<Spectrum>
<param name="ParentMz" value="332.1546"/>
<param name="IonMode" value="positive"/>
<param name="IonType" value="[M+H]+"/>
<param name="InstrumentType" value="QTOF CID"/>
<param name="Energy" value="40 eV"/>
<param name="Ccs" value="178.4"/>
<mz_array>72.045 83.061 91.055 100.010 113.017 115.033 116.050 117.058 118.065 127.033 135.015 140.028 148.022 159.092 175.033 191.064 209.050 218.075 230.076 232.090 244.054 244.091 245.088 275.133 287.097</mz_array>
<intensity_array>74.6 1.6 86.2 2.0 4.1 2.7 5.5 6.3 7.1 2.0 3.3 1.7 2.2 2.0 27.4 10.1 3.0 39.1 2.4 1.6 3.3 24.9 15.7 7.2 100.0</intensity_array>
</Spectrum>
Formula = C16H21N5OS
Precursor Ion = C16H22N5OS+
Fragments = 287.097 C14H15N4OS+, 245.088 C12H13N4S+, 244.091 C13H14N3S+, 244.054 C12H10N3OS+, 218.075 C11H12N3S+, 175.033 C9H7N2S+, 91.055 C7H7+, 72.045 C3H6NO+
Neutral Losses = C2H7N (dimethylamine or ethylamine) to 287.097
Rdbe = 9
Smiles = CN(C)C(=O)N1CCN(c2nnc(Cc3ccccc3)s2)CC1
